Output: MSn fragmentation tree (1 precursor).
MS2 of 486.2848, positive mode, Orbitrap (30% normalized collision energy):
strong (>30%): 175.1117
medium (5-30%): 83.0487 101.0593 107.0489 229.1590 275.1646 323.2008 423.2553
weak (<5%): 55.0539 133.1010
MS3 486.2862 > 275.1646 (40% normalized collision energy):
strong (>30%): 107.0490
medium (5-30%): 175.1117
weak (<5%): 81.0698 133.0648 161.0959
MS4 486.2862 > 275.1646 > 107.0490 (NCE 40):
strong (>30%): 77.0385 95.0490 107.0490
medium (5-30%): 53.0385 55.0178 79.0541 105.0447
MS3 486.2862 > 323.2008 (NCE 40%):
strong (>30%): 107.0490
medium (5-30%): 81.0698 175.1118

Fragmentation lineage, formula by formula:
C28H40NO6+ -(C11H17NO3)-> C17H23O3+
C28H40NO6+ -(C6H13NO4)-> C22H27O2+
1. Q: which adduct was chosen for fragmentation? [M+NH4]+
2. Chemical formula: C28H36O6
3. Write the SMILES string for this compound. CCC(C)(Oc1ccc(C2(c3ccc(OC(C)(CC)C(=O)O)cc3)CCCCC2)cc1)C(=O)O
4. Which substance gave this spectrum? clinofibrate
